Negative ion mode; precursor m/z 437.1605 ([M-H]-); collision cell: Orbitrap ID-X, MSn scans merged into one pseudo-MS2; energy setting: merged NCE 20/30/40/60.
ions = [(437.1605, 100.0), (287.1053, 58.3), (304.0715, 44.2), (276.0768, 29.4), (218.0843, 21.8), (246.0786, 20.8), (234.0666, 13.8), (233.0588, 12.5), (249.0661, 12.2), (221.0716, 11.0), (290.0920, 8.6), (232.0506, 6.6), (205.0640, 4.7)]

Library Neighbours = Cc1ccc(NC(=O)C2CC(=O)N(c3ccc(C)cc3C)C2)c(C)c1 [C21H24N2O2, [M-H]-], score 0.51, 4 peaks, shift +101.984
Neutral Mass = 438.1692
Formula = C26H22N4O3
Precursor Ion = C26H21N4O3-
Fragments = 290.0920 C17H12N3O2-, 246.0786 C16H10N2O-, 221.0716 C14H9N2O-
Class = Substituted pyrroles
Smiles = c12cc(-c3c(C)noc3C)cnc1c(-c1ccc(C(=O)O)cc1)cn2C(C)c1ccccn1
